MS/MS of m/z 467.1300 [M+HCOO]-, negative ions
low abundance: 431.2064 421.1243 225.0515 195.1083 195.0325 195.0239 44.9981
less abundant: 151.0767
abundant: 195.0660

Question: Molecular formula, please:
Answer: C19H22N2O9
Question: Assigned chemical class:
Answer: Pyrimidine nucleosides
Question: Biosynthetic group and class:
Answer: Carbohydrates / Nucleosides
Question: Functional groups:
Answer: ester, alcohol, methoxy, benzene ring, pyrimidine
Question: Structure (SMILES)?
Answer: c1(=O)[nH]c(=O)ccn1C1OC(CO)C(O)C1OC(=O)c1c(C)cc(OC)cc1OC
Question: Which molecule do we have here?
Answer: kipukasin E
Question: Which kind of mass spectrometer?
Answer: Orbitrap ID-X
Question: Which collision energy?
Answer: NCE 20
